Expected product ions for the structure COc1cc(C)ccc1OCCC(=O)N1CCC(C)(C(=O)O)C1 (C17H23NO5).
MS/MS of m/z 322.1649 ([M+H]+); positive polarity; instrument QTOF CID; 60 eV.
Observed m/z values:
Big peaks, > 30 %: 84.0812 [C5H10N+]; 136.0524 [C8H8O2+]
Mid-size peaks, 5–30 %: 82.0656 [C5H8N+]; 91.0544 [C7H7+]; 110.0603 [C6H8NO+]; 110.0971 [C7H12N+]; 112.0760 [C6H10NO+]; 128.0715 [C6H10NO2+]; 135.0447 [C8H7O2+]; 152.0083; 156.1022 [C8H14NO2+]; 184.0974 [C9H14NO3+]
